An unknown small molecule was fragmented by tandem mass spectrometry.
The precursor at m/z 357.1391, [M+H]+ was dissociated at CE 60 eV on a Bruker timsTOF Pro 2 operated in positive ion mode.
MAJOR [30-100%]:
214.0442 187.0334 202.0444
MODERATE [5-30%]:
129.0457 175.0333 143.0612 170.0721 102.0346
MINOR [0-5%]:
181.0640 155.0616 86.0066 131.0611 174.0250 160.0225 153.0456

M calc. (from [M+H]+): 357.1391 - 1.0073 = 356.1318 Da
10 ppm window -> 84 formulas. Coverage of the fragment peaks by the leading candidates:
C18H20N4O2S +3.2 ppm, 100%
C17H22ClFN2O3 +4.3 ppm, 97%
C16H22FN2O4P +4.8 ppm, 98%
C20H18F2N2O2 -5.1 ppm, 100%
The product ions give C18H20N4O2S and C20H18F2N2O2 the same support; formula: C18H20N4O2S (+3.2 ppm, RDBE 11).
How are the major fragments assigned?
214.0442 C11H8N3S+, loss of C7H13NO2
202.0444 C10H8N3S+, loss of C8H13NO2
170.0721 C10H8N3+, loss of C8H13NO2S
143.0612 C9H7N2+, loss of C9H14N2O2S
129.0457 C8H5N2+, loss of C10H16N2O2S
102.0346 C7H4N+, loss of C11H17N3O2S
86.0066 C3H4NS+, loss of C15H17N3O2
Fragment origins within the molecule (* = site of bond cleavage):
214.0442 *Cn1c(-c2cscn2)nc2ccccc21
202.0444 *n1c(-c2cscn2)nc2ccccc21
129.0457 *Cn1c(*)nc2ccccc21
86.0066 *c1cscn1
Compound: O=C(Cn1c(-c2cscn2)nc2ccccc21)NCC1CCOCC1; Formula: C18H20N4O2S
